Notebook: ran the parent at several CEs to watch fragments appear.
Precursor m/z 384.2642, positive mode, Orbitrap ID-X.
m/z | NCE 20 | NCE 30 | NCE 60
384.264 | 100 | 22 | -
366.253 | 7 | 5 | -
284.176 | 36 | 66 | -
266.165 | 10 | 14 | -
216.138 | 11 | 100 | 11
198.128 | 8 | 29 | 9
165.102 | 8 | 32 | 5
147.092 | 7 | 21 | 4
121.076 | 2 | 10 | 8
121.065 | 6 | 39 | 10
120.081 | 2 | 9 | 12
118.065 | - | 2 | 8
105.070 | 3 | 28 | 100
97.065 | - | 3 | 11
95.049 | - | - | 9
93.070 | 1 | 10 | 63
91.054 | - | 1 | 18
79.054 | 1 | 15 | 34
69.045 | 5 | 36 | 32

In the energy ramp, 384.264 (C23H34N3O2+) starts as the base peak and 105.070 (C8H9+) ends as it.
adduct: [M+H]+
formula: C23H33N3O2
smiles: c1(COC2CCCCC2)ccccc1CNC1CC(Cn2cccn2)CC1O
